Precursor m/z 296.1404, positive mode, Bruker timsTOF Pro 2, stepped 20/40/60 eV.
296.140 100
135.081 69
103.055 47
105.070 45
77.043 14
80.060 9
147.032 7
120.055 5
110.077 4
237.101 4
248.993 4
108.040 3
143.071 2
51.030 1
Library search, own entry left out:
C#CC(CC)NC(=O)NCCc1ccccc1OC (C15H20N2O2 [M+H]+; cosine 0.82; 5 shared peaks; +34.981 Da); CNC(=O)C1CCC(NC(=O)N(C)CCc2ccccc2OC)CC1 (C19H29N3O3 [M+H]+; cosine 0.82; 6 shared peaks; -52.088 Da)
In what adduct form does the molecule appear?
[M+H]+
Possible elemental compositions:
C12H20F3N3S (+0.4 ppm), C17H17N3O2 (+3.5 ppm), C9H18F5N3O2 (+4.1 ppm), C14H21N3O2S (-7.9 ppm), C14H18F5N (-9.5 ppm); 22 CHNOPSFCl formulas within 10 ppm
What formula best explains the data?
C17H17N3O2
Predicted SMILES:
COc1ccccc1CCNc1nc2ccccc2c(=O)[nH]1
Chemical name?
2-{[2-(2-methoxyphenyl)ethyl]amino}-3,4-dihydroquinazolin-4-one
